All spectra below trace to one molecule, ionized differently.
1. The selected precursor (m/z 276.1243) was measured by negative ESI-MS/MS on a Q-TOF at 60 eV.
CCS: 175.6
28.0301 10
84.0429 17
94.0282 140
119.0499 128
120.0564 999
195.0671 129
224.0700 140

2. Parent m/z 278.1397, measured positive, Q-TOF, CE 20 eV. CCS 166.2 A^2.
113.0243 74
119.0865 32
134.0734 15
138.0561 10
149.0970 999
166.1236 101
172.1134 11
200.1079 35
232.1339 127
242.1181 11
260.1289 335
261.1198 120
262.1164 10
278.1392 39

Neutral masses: 277.1316 from 276.1243 as [M-H]-; 277.1324 from 278.1397 as [M+H]+.
What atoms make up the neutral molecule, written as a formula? C15H19NO4. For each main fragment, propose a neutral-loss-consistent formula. from the [M+H]+ precursor, 260.1289 C15H18NO3+; 232.1339 C14H18NO2+; 166.1236 C10H16NO+; 149.0970 C10H13O+; 113.0243 C5H5O3+. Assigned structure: COc1cc(CCNC(=O)C2CC2C(=O)O)ccc1C.
